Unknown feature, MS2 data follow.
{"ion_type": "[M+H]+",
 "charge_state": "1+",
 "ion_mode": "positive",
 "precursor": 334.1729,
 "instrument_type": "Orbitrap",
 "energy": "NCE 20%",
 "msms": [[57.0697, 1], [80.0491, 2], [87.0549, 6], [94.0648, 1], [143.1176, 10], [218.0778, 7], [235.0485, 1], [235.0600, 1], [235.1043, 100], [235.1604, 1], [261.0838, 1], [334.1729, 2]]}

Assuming [M+H]+, subtracting the adduct gives 334.1729 - 1.0073 = 333.1656 Da for the neutral.
Formula: C18H21F2N3O, +1.1 ppm, RDBE 9 (one of 17 candidates at 5 ppm).
How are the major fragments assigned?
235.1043 C13H13F2N2+, loss of C5H9NO
218.0778 C13H10F2N+, loss of C5H12N2O
143.1176 C7H15N2O+, loss of C11H7F2N
87.0549 C3H7N2O+, loss of C15H15F2N
Substructure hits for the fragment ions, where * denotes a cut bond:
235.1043 *N1CCn2cccc2C1c1ccc(F)c(F)c1
218.0778 *CCn1cccc1C(*)c1ccc(F)c(F)c1
143.1176 *CCN(*)C(=O)NC(C)(C)C
Final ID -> CC(C)(C)NC(=O)N1CCn2cccc2C1c1ccc(F)c(F)c1 | C18H21F2N3O
